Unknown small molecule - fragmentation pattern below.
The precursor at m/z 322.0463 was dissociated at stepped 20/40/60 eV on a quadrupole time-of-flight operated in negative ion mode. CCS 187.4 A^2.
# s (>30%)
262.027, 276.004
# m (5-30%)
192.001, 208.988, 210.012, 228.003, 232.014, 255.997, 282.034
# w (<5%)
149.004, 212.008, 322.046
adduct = [M-H]-
neutral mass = 323.0536
precursor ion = C13H12ClF3NO3-
fragments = 276.004 C11H6ClF3NO2-, 262.027 C13H9ClNO3-, 255.997 C11H5ClF2NO2-, 232.014 C10H6ClF3N-, 208.988 C9H4ClNO3-
neutral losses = C2H6O (ethanol) to 276.004
formula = C13H13ClF3NO3
rdbe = 6
groups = ester; amide; benzene ring; trifluoromethyl; aryl chloride
smiles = C(=O)(CC(F)(F)F)NC(C(=O)OCC)c1ccc(Cl)cc1
name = ethyl 2-(4-chlorophenyl)-2-(3,3,3-trifluoropropanamido)acetate
